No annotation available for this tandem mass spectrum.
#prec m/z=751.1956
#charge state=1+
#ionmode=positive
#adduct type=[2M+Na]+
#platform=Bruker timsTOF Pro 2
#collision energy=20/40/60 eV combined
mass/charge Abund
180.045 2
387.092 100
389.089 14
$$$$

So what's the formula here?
C16H20N4O2S2
Give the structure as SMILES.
COc1ccccc1Nc1nnc(SCC(=O)NC2CCCC2)s1
